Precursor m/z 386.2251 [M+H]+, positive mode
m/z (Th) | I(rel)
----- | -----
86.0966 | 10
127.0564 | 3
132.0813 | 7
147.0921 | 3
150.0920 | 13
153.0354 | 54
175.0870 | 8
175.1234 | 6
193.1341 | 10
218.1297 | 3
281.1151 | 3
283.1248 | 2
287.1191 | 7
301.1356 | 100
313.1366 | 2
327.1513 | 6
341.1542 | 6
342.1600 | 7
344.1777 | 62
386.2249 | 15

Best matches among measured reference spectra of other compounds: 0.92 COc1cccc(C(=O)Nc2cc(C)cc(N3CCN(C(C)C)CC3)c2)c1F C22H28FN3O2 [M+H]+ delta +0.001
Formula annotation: C22H28FN3O2
Calculated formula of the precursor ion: C22H29FN3O2+
Give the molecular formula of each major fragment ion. 344.1777 C19H23FN3O2+; 301.1356 C17H18FN2O2+; 153.0354 C8H6FO2+
Structural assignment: CC(C)N1CCN(c2cc(C)cc(NC(=O)c3ccc(OC)cc3F)c2)CC1
MS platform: Bruker timsTOF Pro 2
Energy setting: 40 eV
CCS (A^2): 197.4
